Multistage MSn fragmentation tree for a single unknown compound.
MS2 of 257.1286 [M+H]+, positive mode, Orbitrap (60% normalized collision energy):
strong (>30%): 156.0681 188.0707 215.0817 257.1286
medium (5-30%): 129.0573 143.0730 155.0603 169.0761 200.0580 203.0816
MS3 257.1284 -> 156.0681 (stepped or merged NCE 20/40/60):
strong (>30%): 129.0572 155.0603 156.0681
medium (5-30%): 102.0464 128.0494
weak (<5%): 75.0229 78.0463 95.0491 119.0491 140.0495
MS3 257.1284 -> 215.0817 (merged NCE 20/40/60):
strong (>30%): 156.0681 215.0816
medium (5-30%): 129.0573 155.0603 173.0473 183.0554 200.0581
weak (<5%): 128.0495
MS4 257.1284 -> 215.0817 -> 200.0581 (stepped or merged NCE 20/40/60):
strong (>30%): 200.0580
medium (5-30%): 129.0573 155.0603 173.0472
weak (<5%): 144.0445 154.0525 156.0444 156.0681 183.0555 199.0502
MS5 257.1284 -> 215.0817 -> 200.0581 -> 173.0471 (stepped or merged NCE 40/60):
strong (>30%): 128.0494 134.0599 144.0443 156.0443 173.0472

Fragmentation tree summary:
C15H17N2O2+ -(C5H9O2)-> C10H8N2+
C15H17N2O2+ -(C3H6)-> C12H11N2O2+ -(CH3)-> C11H8N2O2+ -(CHN)-> C10H7NO2+
{"formula": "C15H16N2O2", "smiles": "c1cnc2ccc(C(=O)OC)cc2c1N1CCCC1"}
